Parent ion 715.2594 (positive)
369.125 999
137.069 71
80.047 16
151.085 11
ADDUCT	[2M+Na]+
FORMULA	C18H22N2O3S
FRAGMENTS	137.069 C5H10N2NaO+
NAME	N-ethyl-2-{N-ethyl[1,1'-biphenyl]-2-sulfonamido}acetamide
SMILES	N(CC)C(=O)CN(CC)S(=O)(=O)c1ccccc1-c1ccccc1
INSTRUMENT	Bruker timsTOF Pro 2
COLLISION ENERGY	60 eV
CCS	262.4
